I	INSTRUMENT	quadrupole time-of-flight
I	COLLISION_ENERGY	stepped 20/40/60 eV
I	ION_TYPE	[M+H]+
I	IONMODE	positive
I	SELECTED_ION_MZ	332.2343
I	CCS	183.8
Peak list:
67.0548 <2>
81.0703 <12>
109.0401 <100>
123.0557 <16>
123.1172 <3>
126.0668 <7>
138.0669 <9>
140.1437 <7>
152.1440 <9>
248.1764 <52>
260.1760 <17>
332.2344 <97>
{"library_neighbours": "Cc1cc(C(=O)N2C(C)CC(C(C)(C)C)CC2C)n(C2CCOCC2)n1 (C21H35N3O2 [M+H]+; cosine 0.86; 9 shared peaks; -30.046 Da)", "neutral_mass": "331.2260", "formula": "C19H29N3O2", "smiles": "Cc1cc(C(=O)N2CCCC3CCCCC32)n(C2CCOCC2)n1"}
